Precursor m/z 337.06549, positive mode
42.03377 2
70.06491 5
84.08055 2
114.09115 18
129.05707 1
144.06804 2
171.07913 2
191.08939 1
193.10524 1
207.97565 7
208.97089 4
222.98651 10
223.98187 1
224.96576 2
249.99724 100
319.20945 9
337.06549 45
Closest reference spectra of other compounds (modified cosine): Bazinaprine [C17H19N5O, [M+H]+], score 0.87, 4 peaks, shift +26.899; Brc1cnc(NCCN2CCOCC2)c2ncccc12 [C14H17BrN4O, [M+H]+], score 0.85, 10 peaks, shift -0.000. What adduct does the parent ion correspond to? [M+H]+. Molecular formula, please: C14H17BrN4O. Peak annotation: 249.99724 C10H9BrN3+; 208.97089 C8H6BrN2+; 114.09115 C6H12NO+; 70.06491 C4H8N+. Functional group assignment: tertiary amine; benzene ring; morpholine; pyrimidine; aryl bromide. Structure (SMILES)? Brc1ccc2nc(NCCN3CCOCC3)ncc2c1. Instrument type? Orbitrap ID-X. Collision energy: merged NCE 20/30/60.
